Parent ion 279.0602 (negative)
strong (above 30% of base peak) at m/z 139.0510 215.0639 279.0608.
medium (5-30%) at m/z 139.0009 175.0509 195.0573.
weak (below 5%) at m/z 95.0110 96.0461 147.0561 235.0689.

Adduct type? [M-H]-. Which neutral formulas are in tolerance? C12H15ClF2O3 (-1.1 ppm), C10H11F3N2O4 (+1.4 ppm), C14H17O2PS (-4.3 ppm), C10H15Cl2FN4 (+6.1 ppm); 45 CHNOPSFCl formulas within 10 ppm. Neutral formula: C10H11F3N2O4. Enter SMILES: Cc1nc(C)c(C(=O)NC(CC(=O)O)C(F)(F)F)o1. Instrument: Bruker timsTOF Pro 2. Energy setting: 20 eV. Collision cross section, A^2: 158.3.
